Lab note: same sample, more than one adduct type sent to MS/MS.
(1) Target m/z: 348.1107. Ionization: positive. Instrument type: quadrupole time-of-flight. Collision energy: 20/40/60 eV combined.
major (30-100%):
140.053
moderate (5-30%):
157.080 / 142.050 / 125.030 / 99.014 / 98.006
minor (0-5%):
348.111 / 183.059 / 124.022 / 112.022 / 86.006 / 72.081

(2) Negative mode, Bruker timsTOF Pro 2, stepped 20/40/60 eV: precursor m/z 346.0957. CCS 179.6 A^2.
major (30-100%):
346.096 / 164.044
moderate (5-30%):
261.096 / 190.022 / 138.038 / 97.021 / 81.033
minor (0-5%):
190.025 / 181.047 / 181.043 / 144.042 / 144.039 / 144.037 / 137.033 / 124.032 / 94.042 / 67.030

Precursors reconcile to 347.1034 from 348.1107 as [M+H]+; 347.1030 from 346.0957 as [M-H]-.
Predicted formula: C13H16F3N5OS. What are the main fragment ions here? from the [M-H]- precursor, 261.096 C10H12F3N4O-, 181.043 C8H9N2OS-, 164.044 C5H5F3N3-, 138.038 C7H8NS-, 81.033 C5H5O-. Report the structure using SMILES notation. CCC(C)(NC(=O)Nc1cnn(CC(F)(F)F)c1)c1nccs1.
